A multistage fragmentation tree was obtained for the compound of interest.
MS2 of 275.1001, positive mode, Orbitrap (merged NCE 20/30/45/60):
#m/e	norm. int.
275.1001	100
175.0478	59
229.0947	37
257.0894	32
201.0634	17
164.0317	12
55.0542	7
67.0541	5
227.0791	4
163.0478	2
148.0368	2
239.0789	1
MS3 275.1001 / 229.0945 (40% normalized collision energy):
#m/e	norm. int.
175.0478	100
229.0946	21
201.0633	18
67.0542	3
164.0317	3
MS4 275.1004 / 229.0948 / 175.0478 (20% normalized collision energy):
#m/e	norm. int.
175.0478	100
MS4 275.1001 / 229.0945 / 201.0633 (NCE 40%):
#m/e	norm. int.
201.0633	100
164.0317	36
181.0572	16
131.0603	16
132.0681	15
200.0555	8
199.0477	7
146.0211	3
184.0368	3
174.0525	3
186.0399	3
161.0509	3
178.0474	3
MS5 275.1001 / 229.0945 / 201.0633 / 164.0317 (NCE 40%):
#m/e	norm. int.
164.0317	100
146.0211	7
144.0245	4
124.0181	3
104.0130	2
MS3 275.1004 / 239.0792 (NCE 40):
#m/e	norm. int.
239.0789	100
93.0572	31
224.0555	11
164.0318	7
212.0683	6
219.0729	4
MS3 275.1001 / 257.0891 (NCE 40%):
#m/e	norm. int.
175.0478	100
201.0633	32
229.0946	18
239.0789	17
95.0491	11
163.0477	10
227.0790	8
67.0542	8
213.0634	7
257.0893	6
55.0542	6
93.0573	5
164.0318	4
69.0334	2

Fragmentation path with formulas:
C12H14F3N2O2+, minus CH2O2 gives C11H12F3N2+, minus C4H6 gives C7H6F3N2+
C12H14F3N2O2+, minus CH2O2 gives C11H12F3N2+, minus C2H4 gives C9H8F3N2+, minus FH4N gives C9H4F2N+
C12H14F3N2O2+, minus H4O2 gives C12H10F3N2+
C12H14F3N2O2+, minus H2O gives C12H12F3N2O+
1. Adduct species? [M+H]+
2. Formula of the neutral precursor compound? C12H13F3N2O2
3. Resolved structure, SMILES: n1cc(C(F)(F)F)ccc1N1CCC(C(=O)O)CC1
